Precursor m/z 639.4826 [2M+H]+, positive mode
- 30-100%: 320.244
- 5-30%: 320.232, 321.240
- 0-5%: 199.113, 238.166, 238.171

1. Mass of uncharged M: 319.2372
2. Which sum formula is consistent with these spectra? C17H29N5O
3. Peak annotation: 320.244 C17H30N5O+; 238.166 C11H20N5O+
4. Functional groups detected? urea
5. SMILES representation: CCC1CCCN(C(=O)Nc2ncn(C3CCCCC3)n2)CC1
6. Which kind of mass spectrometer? Bruker timsTOF Pro 2
7. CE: 40 eV
8. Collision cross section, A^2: 266.6
